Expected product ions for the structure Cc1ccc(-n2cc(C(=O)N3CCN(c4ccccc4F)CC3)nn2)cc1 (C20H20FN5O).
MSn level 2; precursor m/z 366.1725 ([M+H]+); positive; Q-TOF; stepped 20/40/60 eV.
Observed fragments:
mz,intensity,formula
91.055,11,C7H7+
117.058,12,
122.041,6,C7H5FN+
130.066,9,
132.081,6,
138.072,4,C8H9FN+
143.073,7,
158.061,26,
158.097,15,
160.076,100,
179.098,16,C10H12FN2+
366.172,6,C20H21FN5O+
CCS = 195.1
